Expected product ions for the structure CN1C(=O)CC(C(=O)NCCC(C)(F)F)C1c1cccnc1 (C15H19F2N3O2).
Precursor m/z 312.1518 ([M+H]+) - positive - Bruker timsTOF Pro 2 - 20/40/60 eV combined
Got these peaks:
Peak m/z             RelativeIntensity
=========================================
80.050               18
91.055               2
98.060               6
117.058              2
118.065              18
121.076              21
146.061              5
175.087              5
177.103              5
203.082              7
292.146              8
312.153              100
Ion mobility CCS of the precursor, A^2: 177.5
